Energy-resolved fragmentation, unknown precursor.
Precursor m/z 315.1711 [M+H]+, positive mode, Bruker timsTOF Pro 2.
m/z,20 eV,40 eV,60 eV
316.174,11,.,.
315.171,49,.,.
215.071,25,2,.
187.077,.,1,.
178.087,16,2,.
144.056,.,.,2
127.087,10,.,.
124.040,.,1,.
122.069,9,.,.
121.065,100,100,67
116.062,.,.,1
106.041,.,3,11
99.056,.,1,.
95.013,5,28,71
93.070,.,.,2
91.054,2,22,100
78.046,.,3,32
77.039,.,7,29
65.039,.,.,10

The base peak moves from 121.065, C8H9O+, at the lowest energy to 91.054, C7H7+, at the highest.
Annotate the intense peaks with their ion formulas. 178.087 C10H12NO2+, 121.065 C8H9O+, 106.041 C7H6O+, 95.013 C5H3O2+, 91.054 C7H7+, 78.046 C6H6+, 77.039 C6H5+, 65.039 C5H5+
What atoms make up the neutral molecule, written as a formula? C18H22N2O3
Inferred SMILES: COc1cccc(CNC2CCN(C(=O)c3ccoc3)CC2)c1
